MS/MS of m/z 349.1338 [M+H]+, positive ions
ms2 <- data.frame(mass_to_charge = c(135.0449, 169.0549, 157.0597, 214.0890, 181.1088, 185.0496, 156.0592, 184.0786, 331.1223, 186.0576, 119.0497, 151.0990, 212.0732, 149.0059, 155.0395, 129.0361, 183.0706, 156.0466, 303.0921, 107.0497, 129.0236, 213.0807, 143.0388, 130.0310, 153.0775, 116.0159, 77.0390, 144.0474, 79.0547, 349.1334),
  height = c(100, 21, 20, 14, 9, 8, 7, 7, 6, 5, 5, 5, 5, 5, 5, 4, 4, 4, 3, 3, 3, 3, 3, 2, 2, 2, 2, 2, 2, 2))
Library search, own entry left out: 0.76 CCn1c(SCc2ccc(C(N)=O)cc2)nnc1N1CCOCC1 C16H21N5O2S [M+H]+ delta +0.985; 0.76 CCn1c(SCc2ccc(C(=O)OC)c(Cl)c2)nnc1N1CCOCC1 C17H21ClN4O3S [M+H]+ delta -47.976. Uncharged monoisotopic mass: 348.1256. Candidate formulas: C11H23F2N2O6P (+1.0 ppm), C16H20N4O3S (+2.6 ppm), C12H26ClFN2O4S (-5.9 ppm), C18H21ClN2O3 (+7.0 ppm), C20H22ClFO2 (-7.8 ppm); 87 CHNOPSFCl formulas within 10 ppm. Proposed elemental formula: C16H20N4O3S. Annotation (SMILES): CCn1c(SCc2cccc(C(=O)O)c2)nnc1N1CCOCC1. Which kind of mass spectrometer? Bruker timsTOF Pro 2. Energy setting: 40 eV. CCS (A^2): 174.0.
